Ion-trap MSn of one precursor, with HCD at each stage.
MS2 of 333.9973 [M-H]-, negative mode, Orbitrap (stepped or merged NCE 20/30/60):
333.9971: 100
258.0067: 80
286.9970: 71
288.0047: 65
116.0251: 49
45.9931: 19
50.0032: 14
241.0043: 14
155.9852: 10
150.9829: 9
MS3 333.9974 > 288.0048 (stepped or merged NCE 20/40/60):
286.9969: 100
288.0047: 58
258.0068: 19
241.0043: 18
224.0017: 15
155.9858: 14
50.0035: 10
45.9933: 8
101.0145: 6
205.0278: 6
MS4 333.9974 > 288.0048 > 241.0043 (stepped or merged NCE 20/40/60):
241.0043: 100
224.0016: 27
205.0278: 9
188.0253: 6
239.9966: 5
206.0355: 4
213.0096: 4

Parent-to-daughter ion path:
C12H5ClN5O5- -(NO2)-> C12H5ClN4O3- -(HNO2)-> C12H4ClN3O-
{"formula": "C12H6ClN5O5", "smiles": "Clc1ccc(Nc2ccc3nonc3c2[N+](=O)[O-])cc1[N+](=O)[O-]", "name": "HIF-2alpha-IN-3"}
